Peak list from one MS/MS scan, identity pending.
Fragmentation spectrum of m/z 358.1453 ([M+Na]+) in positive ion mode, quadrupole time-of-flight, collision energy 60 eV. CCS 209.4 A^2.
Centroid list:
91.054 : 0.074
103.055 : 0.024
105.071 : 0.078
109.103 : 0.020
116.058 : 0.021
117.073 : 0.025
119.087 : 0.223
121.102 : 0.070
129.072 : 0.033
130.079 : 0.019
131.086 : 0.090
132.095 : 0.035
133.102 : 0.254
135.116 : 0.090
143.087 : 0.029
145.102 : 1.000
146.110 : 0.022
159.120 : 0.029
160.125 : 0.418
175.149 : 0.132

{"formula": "C18H25NO3S", "smiles": "Cc1cc(CS(=O)(=O)Cc2c(C)cc(C(C)(C)C)cc2C)no1"}
